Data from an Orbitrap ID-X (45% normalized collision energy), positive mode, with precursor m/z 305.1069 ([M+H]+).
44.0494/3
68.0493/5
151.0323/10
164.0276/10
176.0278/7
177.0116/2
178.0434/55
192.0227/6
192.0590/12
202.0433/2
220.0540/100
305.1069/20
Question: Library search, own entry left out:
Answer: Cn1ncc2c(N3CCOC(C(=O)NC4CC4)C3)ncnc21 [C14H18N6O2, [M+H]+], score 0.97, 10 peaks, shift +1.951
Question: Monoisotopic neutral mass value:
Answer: 304.0994
Question: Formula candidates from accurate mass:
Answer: C14H16N4O2S (+0.7 ppm), C13H18ClFN2O3 (+2.1 ppm), C12H23Cl2FO3 (-4.0 ppm); 25 CHNOPSFCl formulas within 5 ppm
Question: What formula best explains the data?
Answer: C14H16N4O2S
Question: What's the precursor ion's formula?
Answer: C14H17N4O2S+
Question: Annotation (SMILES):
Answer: O=C(NC1CC1)C1CN(c2ncnc3sccc23)CCO1
